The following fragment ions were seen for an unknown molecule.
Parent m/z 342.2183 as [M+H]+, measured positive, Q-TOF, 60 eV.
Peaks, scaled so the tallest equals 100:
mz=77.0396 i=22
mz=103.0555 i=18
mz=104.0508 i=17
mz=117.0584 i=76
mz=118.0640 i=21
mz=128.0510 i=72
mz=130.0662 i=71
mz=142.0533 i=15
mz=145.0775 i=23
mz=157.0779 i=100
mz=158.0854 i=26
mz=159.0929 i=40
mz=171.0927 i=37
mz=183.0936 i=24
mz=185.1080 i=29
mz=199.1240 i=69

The [M+H]+ assignment implies a neutral mass of 342.2183 - 1.0073 = 341.2110 Da.
Elemental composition C20H27N3O2 (+2.0 ppm, RDBE 9), picked from 30 formulas within 10 ppm.
Interpreting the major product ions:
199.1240 C13H15N2+, loss of C7H13NO2
171.0927 C11H11N2+, loss of C9H17NO2
159.0929 C10H11N2+, loss of C10H17NO2
157.0779 C10H9N2+, loss of C10H19NO2
128.0510 C9H6N+, loss of C11H22N2O2
These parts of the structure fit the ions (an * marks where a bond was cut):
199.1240 *Cc1cn(-c2ccccc2)nc1C(C)C
159.0929 *Cc1cn(-c2ccccc2)nc1*
157.0779 *Cc1cn(-c2ccccc2)nc1*
Assigned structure CC(C)c1nn(-c2ccccc2)cc1CNC(=O)C1(C)CCCOC1; molecular formula C20H27N3O2.
